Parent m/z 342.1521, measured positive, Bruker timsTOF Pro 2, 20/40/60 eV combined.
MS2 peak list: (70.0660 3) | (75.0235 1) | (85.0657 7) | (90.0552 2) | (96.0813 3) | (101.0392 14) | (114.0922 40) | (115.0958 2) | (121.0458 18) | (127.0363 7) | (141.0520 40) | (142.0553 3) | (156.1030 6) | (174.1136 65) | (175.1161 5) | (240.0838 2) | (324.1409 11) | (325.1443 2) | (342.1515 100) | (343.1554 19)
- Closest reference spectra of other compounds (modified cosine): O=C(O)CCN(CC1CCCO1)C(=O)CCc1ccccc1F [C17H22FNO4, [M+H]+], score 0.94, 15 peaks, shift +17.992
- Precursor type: [M+H]+
- Formulas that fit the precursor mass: C17H21F2NO4 (+2.8 ppm), C17H24FNO3S (-3.7 ppm), C13H20FN7OS (+4.2 ppm), C16H23NO7 (-7.7 ppm), C12H20ClN9O (-9.1 ppm); 49 CHNOPSFCl formulas within 10 ppm
- Which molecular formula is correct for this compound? C17H21F2NO4
- Structure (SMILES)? C1COC(CN(CCC(=O)O)C(=O)CCc2cc(F)ccc2F)C1
